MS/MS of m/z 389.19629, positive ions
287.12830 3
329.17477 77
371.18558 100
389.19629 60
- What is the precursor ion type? [M+H]+
- Formula: C22H28O6
- What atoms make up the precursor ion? C22H29O6+
- Which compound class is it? Benzopyrans / 1-benzopyrans
- Enter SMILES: CCCC(CC(=O)O)c1c2c(c(O)c3c1OC(C)C(C)C3=O)C=CC(C)(C)O2
- Molecule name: Isoapetalic acid
- Give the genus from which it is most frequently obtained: Calophyllum
- Instrument: Orbitrap ID-X
- Energy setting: 20% (normalized)
